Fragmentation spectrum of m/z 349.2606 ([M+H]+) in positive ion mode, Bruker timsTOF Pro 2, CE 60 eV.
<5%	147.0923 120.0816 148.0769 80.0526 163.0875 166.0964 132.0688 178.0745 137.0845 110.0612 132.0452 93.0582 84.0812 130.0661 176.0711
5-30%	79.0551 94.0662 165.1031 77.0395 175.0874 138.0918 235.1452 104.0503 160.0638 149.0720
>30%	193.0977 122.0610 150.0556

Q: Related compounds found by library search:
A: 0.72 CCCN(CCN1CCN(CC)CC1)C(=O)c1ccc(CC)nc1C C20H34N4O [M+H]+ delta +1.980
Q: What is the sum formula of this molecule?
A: C19H32N4O2
Q: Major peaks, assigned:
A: 193.0977 C10H13N2O2+; 175.0874 C10H11N2O+; 165.1031 C9H13N2O+; 150.0556 C8H8NO2+; 138.0918 C8H12NO+; 122.0610 C7H8NO+; 94.0662 C6H8N+; 79.0551 C6H7+
Q: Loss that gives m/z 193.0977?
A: C9H20N2
Q: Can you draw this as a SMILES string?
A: CCCN(CCN1CCN(CC)CC1)C(=O)c1cc(CC)[nH]c(=O)c1
